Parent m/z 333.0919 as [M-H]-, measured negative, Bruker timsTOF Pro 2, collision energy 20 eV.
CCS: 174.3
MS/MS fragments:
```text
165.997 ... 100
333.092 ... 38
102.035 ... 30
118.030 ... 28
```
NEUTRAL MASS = 334.0987
CANDIDATE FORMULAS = C16H18N2O4S (+1.3 ppm), C14H20FO6P (+3.1 ppm), C8H17ClF2N6O4 (+7.2 ppm); 85 CHNOPSFCl formulas within 10 ppm
FORMULA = C16H18N2O4S
PRECURSOR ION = C16H17N2O4S-
FRAGMENTS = 165.997 C7H4NO2S-; 102.035 C7H4N-
SMILES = N#Cc1ccccc1S(=O)(=O)N1C(C(=O)O)CC2CCCCC21
